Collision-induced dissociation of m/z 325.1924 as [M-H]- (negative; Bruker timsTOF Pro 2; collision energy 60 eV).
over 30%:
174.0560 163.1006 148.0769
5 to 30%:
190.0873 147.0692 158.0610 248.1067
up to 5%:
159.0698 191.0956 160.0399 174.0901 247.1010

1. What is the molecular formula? C20H26N2O2
2. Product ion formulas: 248.1067 C17H14NO-; 190.0873 C11H12NO2-; 174.0560 C10H8NO2-; 163.1006 C10H13NO-; 159.0698 C10H9NO-; 158.0610 C10H8NO-; 148.0769 C9H10NO-; 147.0692 C9H9NO-
3. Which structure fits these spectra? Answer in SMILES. c1cc(C(=O)Nc2cc(C(C)(C)C)ccc2O)ccc1CN(C)C
